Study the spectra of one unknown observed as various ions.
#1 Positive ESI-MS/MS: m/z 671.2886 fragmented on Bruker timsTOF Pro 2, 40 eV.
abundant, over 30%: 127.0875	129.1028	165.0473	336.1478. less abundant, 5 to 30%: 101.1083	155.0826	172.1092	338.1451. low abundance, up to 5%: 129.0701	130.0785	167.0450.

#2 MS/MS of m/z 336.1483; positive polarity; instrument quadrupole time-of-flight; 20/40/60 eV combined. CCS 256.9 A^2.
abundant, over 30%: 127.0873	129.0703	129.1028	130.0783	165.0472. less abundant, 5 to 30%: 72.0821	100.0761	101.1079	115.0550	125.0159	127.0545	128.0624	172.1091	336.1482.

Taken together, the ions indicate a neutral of 335.1407 from 671.2886 as [2M+H]+; 335.1410 from 336.1483 as [M+H]+.
- What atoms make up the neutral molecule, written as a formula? C17H22ClN3O2
- Top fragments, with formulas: from the [M+H]+ precursor, 165.0472 C10H10Cl+; 130.0783 C10H10+; 129.1028 C6H13N2O+; 129.0703 C10H9+; 127.0873 C6H11N2O+
- Report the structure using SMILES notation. CCN1CCN(C(=O)NC2CC(c3ccc(Cl)cc3)C2)CC1=O
